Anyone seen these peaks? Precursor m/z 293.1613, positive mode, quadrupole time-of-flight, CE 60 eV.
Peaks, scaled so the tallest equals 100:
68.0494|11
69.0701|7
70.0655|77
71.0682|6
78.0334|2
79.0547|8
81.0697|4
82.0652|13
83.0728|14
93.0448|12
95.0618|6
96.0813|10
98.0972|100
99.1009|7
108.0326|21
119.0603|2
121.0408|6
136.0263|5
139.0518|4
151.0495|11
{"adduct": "[M+H]+", "formula": "C14H20N4O3", "smiles": "COc1ncc(NC(=O)C2(C)CCCNC2)cc1C(N)=O"}
